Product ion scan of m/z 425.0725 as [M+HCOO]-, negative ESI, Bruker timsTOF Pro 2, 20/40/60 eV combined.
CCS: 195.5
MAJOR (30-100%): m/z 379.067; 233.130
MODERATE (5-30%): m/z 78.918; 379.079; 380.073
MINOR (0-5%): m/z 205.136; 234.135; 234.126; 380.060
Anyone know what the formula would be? C17H21BrN2O3. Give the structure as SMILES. O=C(CNC(=O)c1ccc(Br)o1)NC12CC3CC(CC(C3)C1)C2. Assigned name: N-(adamantan-1-yl)-2-[(5-bromofuran-2-yl)formamido]acetamide.
